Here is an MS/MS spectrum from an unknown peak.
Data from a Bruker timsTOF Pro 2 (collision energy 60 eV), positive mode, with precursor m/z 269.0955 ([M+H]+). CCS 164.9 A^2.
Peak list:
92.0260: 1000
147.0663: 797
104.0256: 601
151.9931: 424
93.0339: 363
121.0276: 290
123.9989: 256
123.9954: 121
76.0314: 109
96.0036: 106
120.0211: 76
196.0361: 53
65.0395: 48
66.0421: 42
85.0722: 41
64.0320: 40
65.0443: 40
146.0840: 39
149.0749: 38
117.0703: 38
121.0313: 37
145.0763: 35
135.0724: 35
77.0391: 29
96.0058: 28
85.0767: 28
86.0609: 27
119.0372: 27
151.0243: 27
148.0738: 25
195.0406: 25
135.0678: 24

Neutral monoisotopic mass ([M+H]+): 269.0955 - 1.0073 = 268.0882 Da
Accurate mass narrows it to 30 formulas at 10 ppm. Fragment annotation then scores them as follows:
C12H16N2O3S +0.2 ppm, 92%
C10H10F2N6O -0.7 ppm, 76%
C12H14ClFN4 -3.3 ppm, 76%
C12H13FN2O4 +8.5 ppm, 78%
Unlike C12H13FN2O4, C12H16N2O3S can explain m/z 151.9931, namely as C7H4O2S+.
Fragment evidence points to C12H16N2O3S; deviation +0.2 ppm, 6 rings plus double bonds.
The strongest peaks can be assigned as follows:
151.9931 C7H4O2S+, loss of C5H13N2O
147.0663 C9H9NO+, loss of C3H8NO2S
123.9989 C6H4OS+, loss of C6H13N2O2
104.0256 C7H4O+, loss of C5H13N2O2S
76.0314 C6H4+, loss of C6H13N2O3S
The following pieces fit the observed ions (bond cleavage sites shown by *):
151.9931 *C(=O)c1ccc(S(*)=O)cc1
147.0663 *CCNC(=O)c1ccc(*)cc1
123.9989 *c1ccc(S(*)=O)cc1
104.0256 *C(=O)c1ccc(*)cc1
The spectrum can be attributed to N-{2-[(4-methanesulfinylphenyl)formamido]ethyl}acetamide, C12H16N2O3S, O=S(C)c1ccc(C(=O)NCCNC(C)=O)cc1.
